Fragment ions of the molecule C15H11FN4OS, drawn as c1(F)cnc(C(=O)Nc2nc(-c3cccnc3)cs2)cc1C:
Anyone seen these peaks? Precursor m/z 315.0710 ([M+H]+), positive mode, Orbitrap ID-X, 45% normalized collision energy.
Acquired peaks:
MZ,rel. int. (%)
204.023,100.0
128.051,39.0
112.056,35.8
315.071,20.1
156.045,18.6
